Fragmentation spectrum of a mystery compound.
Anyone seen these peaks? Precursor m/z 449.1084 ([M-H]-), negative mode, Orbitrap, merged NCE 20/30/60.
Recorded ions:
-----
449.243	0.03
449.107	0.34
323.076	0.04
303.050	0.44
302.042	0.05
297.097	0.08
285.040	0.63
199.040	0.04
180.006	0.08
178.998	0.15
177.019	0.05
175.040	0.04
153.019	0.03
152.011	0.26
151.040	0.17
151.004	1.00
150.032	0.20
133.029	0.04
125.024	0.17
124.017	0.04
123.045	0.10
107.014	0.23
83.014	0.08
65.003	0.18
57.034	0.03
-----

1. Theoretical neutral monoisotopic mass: 450.1162
2. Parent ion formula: C21H21O11-
3. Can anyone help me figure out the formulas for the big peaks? 303.050 C15H11O7-, 285.040 C15H9O6-, 152.011 C7H4O4-, 151.004 C7H3O4-, 150.032 C8H6O3-, 125.024 C6H5O3-, 107.014 C6H3O2-, 65.003 C4HO-
4. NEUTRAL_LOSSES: C6H10O4 (an anhydro-deoxyhexose) to 303.050
5. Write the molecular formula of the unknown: C21H22O11
6. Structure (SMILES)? Oc1cc(O)c2c(c1)OC(c1ccc(O)c(O)c1)C(OC1OC(C)C(O)C(O)C1O)C2=O
7. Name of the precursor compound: Astilbin
8. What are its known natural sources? Smilax glabra, Vitis vinifera, Hypericum perforatum, Engelhardia roxburghiana and others
